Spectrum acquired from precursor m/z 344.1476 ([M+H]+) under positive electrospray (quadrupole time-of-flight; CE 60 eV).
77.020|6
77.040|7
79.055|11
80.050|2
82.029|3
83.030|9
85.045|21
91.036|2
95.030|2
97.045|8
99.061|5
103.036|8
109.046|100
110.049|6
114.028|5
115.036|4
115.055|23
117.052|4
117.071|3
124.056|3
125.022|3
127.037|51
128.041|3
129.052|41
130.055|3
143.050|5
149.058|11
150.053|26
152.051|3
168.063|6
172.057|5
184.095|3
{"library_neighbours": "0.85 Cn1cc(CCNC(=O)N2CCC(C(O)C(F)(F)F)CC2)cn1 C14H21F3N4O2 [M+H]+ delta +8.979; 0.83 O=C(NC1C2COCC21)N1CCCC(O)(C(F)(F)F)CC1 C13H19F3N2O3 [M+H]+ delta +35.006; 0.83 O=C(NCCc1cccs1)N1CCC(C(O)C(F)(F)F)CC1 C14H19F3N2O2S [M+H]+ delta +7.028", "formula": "C17H20F3NO3", "fragments": "150.053 C6H7F3N+; 129.052 C4H8F3O+; 127.037 C4H6F3O+; 115.055 C6H8FO+; 109.046 C4H7F2O+", "smiles": "O=C(N1CCC(C(O)C(F)(F)F)CC1)C1(O)Cc2ccccc2C1"}
